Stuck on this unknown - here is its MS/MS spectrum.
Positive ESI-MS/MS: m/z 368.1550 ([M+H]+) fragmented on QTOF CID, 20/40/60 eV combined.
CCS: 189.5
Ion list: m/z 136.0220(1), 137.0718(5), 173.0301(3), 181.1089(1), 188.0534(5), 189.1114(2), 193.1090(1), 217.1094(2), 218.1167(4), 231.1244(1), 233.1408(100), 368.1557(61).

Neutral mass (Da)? 367.1467
Ion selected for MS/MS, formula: C19H22N5OS+
List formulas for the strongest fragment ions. 233.1408 C12H17N4O+; 218.1167 C11H14N4O+; 188.0534 C11H10NS+
Note: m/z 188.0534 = C11H10NS+
Product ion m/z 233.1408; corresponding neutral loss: C7H5NS
Formula: C19H21N5OS
Note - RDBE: 12
Can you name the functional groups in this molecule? aniline nitrogen, benzene ring, morpholine, pyrrolidine, thiazole, pyrimidine
Canonical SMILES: c1ccc2sc(C3CCCN3c3cc(N4CCOCC4)ncn3)nc2c1
